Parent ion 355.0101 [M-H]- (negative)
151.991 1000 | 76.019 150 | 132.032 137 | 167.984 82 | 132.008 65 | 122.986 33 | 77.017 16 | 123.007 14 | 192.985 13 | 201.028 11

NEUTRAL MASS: 356.0176
FORMULA: C15H8ClF3N2O3
SMILES: O(c1ccccc1-c1noc(-c2cccc(Cl)c2O)n1)C(F)(F)F
INSTRUMENT: Bruker timsTOF Pro 2
COLLISION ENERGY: 60 eV
CCS: 175.0
